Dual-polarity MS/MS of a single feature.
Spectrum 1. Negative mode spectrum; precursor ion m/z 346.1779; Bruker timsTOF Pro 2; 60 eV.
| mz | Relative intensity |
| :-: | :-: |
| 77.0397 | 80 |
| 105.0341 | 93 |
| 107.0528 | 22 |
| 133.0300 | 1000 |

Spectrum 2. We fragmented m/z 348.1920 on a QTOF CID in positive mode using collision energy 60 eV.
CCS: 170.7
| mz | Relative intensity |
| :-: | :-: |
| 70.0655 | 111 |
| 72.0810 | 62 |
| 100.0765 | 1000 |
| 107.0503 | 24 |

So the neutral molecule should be 347.1852 from 346.1779 as [M-H]-; 347.1847 from 348.1920 as [M+H]+.
1. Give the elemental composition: C18H25N3O4
2. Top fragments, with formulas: from the [M-H]- precursor, 133.0300 C8H5O2-, 105.0341 C7H5O-, 77.0397 C6H5-
3. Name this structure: 2-(2-hydroxyphenyl)-1-{4-[2-(morpholin-4-yl)acetyl]piperazin-1-yl}ethan-1-one
4. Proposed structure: O=C(Cc1ccccc1O)N1CCN(C(=O)CN2CCOCC2)CC1
